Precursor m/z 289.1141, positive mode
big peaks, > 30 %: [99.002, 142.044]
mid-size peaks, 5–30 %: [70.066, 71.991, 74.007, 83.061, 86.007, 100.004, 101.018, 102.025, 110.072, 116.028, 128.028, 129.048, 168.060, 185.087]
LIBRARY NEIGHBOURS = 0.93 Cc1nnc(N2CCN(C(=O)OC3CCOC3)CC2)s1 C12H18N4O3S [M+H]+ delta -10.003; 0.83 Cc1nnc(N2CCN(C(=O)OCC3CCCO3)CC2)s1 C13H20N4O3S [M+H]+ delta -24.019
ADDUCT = [M+H]+
NEUTRAL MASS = 288.1056
CANDIDATE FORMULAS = C10H22ClFN2O2S (-2.2 ppm), C11H17FN4O2S (+4.2 ppm), C9H19F2N2O4P (+6.2 ppm); 37 CHNOPSFCl formulas within 10 ppm
FORMULA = C11H17FN4O2S
FRAGMENTS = 142.044 C5H8N3S+, 128.028 C4H6N3S+, 116.028 C3H6N3S+, 83.061 C4H7N2+, 70.066 C4H8N+
SMILES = Cc1nnc(N2CCN(C(=O)OCCCF)CC2)s1
INSTRUMENT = Bruker timsTOF Pro 2
COLLISION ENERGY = 60 eV
